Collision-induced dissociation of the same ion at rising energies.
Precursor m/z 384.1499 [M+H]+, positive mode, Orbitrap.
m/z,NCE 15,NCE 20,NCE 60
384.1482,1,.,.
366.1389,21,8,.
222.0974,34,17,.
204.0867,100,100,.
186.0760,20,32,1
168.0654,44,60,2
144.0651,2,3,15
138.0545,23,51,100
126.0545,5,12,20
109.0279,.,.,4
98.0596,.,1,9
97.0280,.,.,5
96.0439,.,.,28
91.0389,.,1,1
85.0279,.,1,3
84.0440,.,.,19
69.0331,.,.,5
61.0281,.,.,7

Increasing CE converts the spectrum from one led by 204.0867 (C8H14NO5+) to one led by 138.0545 (C7H8NO2+).
fragments	366.1389 C14H24NO10+, 222.0974 C8H16NO6+, 204.0867 C8H14NO5+, 186.0760 C8H12NO4+, 168.0654 C8H10NO3+, 144.0651 C6H10NO3+, 138.0545 C7H8NO2+, 126.0545 C6H8NO2+
formula	C14H25NO11
class	Organic oxygen compounds / Organooxygen compounds
smiles	CC(=O)NC1C(O)OC(CO)C(OC2OC(CO)C(O)C(O)C2O)C1O
name	N-acetyllactosamine
